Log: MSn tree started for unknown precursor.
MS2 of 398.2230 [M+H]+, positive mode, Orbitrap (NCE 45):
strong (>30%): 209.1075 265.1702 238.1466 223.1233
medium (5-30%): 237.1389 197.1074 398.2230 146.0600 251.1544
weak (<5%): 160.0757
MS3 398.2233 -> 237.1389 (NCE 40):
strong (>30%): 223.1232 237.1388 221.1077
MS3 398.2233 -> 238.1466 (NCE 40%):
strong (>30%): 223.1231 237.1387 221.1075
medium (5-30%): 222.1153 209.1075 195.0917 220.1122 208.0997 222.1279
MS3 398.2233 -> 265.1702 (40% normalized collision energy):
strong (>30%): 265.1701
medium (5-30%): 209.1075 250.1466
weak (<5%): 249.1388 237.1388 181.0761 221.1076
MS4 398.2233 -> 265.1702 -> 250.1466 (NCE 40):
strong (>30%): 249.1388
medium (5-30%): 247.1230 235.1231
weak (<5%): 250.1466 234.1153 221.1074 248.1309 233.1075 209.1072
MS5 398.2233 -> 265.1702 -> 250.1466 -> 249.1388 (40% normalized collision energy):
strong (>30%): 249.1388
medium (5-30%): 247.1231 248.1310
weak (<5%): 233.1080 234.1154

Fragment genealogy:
C26H28N3O+ -(C10H11NO)-> C16H17N2+
C26H28N3O+ -(C10H10NO)-> C16H18N2+
C26H28N3O+ -(C8H7NO)-> C18H21N2+ -(CH3)-> C17H18N2+ -(H)-> C17H17N2+
formula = C26H27N3O
smiles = c1cc2cc(OCCN3CCC(C)(C)c4cc(-c5cccnc5)ccc43)ccc2[nH]1
name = STAT5-IN-2
